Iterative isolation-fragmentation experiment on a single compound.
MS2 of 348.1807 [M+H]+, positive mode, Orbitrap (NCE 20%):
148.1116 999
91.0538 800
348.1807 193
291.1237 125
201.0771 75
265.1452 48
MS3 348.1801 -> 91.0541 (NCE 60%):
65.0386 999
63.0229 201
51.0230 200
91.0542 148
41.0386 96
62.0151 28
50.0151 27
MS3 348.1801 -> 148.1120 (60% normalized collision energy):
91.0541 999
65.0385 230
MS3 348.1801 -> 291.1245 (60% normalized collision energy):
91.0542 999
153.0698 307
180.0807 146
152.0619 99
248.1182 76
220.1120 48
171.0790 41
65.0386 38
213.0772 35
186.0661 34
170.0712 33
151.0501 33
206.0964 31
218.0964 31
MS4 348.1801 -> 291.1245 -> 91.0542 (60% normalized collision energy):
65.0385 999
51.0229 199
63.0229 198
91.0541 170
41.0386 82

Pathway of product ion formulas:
C20H22N5O+ -(C13H15N5O)-> C7H7+
C20H22N5O+ -(C10H8N4O)-> C10H14N+
C20H22N5O+ -(C3H7N)-> C17H15N4O+ -(C10H8N4O)-> C7H7+
Formula	C20H21N5O
Smiles	O=C(NCc1ccnc(-n2cccn2)c1)N(Cc1ccccc1)C1CC1
